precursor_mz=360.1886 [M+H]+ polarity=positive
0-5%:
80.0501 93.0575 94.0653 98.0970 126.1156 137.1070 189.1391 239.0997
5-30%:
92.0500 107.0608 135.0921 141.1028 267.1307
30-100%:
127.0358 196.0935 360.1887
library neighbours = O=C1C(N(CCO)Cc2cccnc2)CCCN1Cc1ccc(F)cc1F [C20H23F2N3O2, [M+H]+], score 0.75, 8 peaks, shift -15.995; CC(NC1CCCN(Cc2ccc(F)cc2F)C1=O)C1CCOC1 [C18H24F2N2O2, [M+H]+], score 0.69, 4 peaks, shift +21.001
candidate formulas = C12H25ClF3N7 (+0.3 ppm), C20H23F2N3O (+1.1 ppm), C18H28F2NO2P (-3.5 ppm); 47 CHNOPSFCl formulas within 10 ppm
formula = C20H23F2N3O
precursor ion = C20H24F2N3O+
fragments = 267.1307 C14H17F2N2O+; 196.0935 C11H12F2N+; 189.1391 C12H17N2+; 141.1028 C7H13N2O+; 135.0921 C8H11N2+; 127.0358 C7H5F2+; 107.0608 C6H7N2+; 92.0500 C6H6N+
smiles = CCN(Cc1ccccn1)C1CCCN(Cc2ccc(F)cc2F)C1=O
instrument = Bruker timsTOF Pro 2
collision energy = 20/40/60 eV combined
ccs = 182.0
